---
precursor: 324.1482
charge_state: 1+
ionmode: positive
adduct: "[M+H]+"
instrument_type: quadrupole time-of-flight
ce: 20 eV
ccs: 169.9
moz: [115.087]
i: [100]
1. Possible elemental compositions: C16H22ClN3O2 (+2.7 ppm), C12H15F2N9 (-2.9 ppm), C12H20F3N5S (+5.5 ppm), C11H22ClF4N3O (+6.7 ppm), C19H18FN3O (-7.6 ppm); 36 CHNOPSFCl formulas within 10 ppm
2. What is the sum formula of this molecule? C16H22ClN3O2
3. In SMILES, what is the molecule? CN1CCC(NC(=O)NCC(C)(C)c2cccc(Cl)c2)C1=O
